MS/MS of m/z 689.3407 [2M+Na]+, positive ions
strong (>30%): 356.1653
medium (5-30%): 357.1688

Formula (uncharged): C16H25F2NO4. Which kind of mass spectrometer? Bruker timsTOF Pro 2. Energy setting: 60 eV. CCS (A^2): 239.2.
